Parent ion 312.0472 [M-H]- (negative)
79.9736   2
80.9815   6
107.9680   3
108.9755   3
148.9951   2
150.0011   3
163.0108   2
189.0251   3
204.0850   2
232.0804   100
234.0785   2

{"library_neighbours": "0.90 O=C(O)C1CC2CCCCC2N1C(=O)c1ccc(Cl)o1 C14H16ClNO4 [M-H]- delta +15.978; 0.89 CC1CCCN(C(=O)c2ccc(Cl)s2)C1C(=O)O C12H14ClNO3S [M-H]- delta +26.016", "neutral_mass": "313.0539", "candidate_formulas": "C8H15ClF3NO6 (+1.5 ppm), C14H16ClNO3S (+1.7 ppm), C7H16ClF3N3O3P (-8.0 ppm), C13H13F2N3S2 (+8.2 ppm); 71 CHNOPSFCl formulas within 10 ppm", "formula": "C14H16ClNO3S", "fragments": "232.0804 C13H14NOS-; 150.0011 C7H4NOS-; 80.9815 C4HS-", "groups": "carboxylic acid; amide; pyrrolidine; thiophene; aryl chloride", "smiles": "C(=O)(c1ccc(Cl)s1)N1C(C(=O)O)CC2CCCCC21", "instrument": "Bruker timsTOF Pro 2", "collision_energy": "40 eV", "ccs": "171.8"}
